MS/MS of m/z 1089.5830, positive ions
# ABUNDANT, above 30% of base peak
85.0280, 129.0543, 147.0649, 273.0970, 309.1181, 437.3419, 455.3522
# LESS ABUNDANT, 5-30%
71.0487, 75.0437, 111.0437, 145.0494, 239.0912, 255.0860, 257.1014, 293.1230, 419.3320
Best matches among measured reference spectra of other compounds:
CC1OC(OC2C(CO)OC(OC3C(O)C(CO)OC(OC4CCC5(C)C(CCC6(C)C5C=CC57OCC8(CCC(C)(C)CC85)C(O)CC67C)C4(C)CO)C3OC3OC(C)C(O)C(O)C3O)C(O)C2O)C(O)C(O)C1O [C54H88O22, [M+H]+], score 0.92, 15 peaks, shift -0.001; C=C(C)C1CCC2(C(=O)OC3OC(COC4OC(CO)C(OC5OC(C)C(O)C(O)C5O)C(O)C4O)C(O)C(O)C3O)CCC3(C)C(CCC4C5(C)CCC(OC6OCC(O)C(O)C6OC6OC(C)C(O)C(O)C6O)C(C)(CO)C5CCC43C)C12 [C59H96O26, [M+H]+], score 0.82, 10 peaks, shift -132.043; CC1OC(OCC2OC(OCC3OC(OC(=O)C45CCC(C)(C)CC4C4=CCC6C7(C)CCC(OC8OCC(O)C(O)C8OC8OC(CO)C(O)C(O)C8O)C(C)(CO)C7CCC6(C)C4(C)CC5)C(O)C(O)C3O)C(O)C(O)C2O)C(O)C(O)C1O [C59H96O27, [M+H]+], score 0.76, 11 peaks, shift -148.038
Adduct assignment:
[M+H]+
Which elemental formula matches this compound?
C54H88O22
Structural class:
Lipids and lipid-like molecules > Prenol lipids > Terpene glycosides
What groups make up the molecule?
alcohol; glycoside
Deduced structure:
CC1OC(OC2C(OC3CCC4(C)C(CCC5(C)C4C=CC46OCC7(CCC(C)(C)CC74)C(OC4OC(C)C(O)C(O)C4O)CC56C)C3(C)CO)OC(CO)C(O)C2OC2OC(CO)C(O)C(O)C2O)C(O)C(O)C1O
Instrument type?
Orbitrap ID-X
CE:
NCE 20
